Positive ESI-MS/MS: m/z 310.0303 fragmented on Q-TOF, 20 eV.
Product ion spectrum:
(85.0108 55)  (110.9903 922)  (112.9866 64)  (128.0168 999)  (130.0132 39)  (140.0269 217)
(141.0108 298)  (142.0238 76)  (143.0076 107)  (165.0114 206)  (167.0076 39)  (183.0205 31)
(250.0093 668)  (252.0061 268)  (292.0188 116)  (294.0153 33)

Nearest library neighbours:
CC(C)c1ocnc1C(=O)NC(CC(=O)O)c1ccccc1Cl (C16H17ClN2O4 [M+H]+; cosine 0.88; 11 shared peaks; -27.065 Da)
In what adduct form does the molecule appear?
[M+H]+
Deduce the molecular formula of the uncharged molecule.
C14H12ClNO3S
List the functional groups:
carboxylic acid; amide; benzene ring; thiophene; aryl chloride
Name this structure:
3-(2-chlorophenyl)-3-[(thiophen-3-yl)formamido]propanoic acid
Proposed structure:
O=C(O)CC(NC(=O)c1ccsc1)c1ccccc1Cl
